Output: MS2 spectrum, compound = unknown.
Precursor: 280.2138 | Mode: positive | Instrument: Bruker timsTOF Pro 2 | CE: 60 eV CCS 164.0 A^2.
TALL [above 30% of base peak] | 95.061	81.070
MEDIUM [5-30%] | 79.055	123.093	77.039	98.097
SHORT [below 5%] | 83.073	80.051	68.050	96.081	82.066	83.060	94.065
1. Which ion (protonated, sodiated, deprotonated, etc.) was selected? [M+H]+
2. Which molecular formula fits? C14H25N5O
3. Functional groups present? primary amine, urea, pyrazole
4. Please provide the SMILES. Cc1[nH]ncc1CCCNC(=O)NC1CCCC1CN
